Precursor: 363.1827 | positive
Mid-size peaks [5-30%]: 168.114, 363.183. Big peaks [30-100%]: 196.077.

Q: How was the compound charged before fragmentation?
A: [M+H]+
Q: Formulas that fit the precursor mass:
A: C9H25F2N8O3P (-0.3 ppm), C21H22N4O2 (+3.2 ppm), C14H29ClF2N2O4 (-8.2 ppm); 64 CHNOPSFCl formulas within 10 ppm
Q: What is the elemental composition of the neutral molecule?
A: C21H22N4O2
Q: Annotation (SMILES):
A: O=C(c1ccccc1Nc1ccccc1)N1CCOC(Cn2cccn2)C1
Q: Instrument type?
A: Bruker timsTOF Pro 2
Q: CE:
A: 20 eV
